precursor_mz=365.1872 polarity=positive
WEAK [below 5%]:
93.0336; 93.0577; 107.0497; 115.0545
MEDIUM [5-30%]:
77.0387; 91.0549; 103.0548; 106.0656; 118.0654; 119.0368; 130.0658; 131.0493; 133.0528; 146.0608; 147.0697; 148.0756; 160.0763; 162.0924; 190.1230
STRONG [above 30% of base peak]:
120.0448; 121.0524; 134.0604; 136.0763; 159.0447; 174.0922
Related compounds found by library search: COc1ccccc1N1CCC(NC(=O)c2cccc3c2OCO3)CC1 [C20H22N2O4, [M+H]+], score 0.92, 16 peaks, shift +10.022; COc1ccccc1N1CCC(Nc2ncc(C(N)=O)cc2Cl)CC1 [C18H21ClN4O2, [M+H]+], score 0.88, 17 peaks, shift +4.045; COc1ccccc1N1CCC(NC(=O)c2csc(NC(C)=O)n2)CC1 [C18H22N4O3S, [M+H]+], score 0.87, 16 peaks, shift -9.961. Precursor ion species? [M+H]+. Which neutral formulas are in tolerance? C22H24N2O3 (+3.4 ppm), C20H26F2N2S (+4.0 ppm), C9H26F2N8O3S (-4.8 ppm), C11H26F2N4O7 (+8.1 ppm); 58 CHNOPSFCl formulas within 10 ppm. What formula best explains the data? C22H24N2O3. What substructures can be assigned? amide, methoxy, aniline nitrogen, benzene ring, piperidine, furan. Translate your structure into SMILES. COc1ccccc1N1CCC(NC(=O)c2oc3ccccc3c2C)CC1. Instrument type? Bruker timsTOF Pro 2. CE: 60 eV. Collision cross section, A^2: 191.3.
